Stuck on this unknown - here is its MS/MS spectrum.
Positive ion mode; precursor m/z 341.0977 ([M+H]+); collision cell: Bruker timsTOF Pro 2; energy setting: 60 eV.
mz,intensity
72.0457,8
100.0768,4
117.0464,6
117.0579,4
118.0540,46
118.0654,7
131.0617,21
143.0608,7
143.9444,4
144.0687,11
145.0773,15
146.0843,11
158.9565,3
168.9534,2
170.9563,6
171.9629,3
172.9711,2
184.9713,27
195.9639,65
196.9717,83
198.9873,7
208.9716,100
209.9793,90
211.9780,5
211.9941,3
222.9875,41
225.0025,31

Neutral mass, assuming [M+H]+: 341.0977 - 1.0073 = 340.0904 Da.
The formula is C14H21BrN4O (+1.6 ppm, RDBE 6).
Interpretation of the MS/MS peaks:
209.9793 C8H7BrN2+, loss of C6H15N2O
208.9716 C8H6BrN2+, loss of C6H16N2O
196.9717 C7H6BrN2+, loss of C7H16N2O
195.9639 C7H5BrN2+, loss of C7H17N2O
118.0540 C7H6N2+, loss of C7H16BrN2O
Formula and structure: C14H21BrN4O; CCN(CC)C(=O)N1CCCC(c2ncc(Br)cn2)C1
